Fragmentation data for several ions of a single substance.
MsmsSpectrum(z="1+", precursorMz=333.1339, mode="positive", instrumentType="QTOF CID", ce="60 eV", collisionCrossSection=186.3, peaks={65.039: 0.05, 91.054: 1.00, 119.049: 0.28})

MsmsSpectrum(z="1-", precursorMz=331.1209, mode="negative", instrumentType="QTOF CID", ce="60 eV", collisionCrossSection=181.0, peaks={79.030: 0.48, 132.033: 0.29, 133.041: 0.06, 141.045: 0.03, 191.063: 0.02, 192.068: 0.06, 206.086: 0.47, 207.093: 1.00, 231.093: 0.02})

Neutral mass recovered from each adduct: 332.1266 from 333.1339 as [M+H]+; 332.1282 from 331.1209 as [M-H]-.
formula	C19H16N4O2
fragments	from the [M+H]+ precursor, 119.049 C8H7O+; 91.054 C7H7+
smiles	Cc1ccc(C(=O)Nc2ccccc2NC(=O)c2ccnnc2)cc1
